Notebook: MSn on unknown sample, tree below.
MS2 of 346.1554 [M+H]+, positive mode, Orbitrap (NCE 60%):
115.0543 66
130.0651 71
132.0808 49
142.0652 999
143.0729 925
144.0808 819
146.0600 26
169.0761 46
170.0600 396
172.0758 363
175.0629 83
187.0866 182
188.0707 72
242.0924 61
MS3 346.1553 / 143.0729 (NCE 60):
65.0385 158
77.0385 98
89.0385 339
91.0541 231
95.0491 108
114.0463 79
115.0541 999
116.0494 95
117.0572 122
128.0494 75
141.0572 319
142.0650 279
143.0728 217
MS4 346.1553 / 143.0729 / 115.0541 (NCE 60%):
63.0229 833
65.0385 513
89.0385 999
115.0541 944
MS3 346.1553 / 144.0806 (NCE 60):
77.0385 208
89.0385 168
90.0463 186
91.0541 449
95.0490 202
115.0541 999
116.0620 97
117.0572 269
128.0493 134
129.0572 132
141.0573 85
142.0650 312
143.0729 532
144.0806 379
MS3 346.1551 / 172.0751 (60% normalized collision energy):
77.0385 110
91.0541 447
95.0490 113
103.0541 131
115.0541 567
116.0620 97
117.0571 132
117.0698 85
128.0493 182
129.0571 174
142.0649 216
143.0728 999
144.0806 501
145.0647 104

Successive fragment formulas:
C21H20N3O2+, minus C11H11N2O2 gives C10H9N+, minus CH2N gives C9H7+
C21H20N3O2+, minus C11H10N2O2 gives C10H10N+
C21H20N3O2+, minus C10H10N2O gives C11H10NO+
1. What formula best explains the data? C21H19N3O2
2. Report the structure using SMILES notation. Cc1ccnc2ccc(C(=O)N3Cc4ccccc4CC3C(N)=O)cc12
